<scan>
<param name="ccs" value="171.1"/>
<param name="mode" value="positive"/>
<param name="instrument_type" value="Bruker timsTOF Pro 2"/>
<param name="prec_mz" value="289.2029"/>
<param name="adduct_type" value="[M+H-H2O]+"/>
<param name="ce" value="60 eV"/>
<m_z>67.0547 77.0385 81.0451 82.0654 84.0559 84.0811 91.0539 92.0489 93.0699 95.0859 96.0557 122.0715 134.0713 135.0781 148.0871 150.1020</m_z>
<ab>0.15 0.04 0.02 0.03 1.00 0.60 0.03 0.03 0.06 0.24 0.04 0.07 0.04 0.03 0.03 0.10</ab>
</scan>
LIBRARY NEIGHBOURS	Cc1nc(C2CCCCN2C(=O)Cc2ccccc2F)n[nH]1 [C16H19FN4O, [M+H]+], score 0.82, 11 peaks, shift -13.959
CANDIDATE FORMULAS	C16H26N4O2 (+2.0 ppm), C15H30O6 (+6.4 ppm), C9H23FN10O (+7.0 ppm), C11H24F2N8 (-9.8 ppm); 12 CHNOPSFCl formulas within 10 ppm
FORMULA	C16H26N4O2
FRAGMENTS	150.1020 C8H12N3+, 95.0859 C7H11+, 84.0811 C5H10N+, 84.0559 C3H6N3+, 67.0547 C5H7+
DIAGNOSTIC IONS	84.0811 = tetrahydropyridinium (piperidine type)
SMILES	C(C(=O)N1CCCCC1c1n[nH]c(C)n1)C1(O)CCCCC1
